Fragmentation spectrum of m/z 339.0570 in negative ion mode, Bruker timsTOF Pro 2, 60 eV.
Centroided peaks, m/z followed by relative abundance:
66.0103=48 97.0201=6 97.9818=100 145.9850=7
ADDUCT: [M-H]-
NEUTRAL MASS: 340.0639
PRECURSOR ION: C11H14F3N4OS2-
FRAGMENTS: 145.9850 C3H4N3S2-; 97.9818 C2N3S-
FORMULA: C11H15F3N4OS2
RDBE: 5
GROUPS: urea; thioether; trifluoromethyl
SMILES: n1c(SC)nsc1NC(=O)N(CCC(F)(F)F)C1CCC1
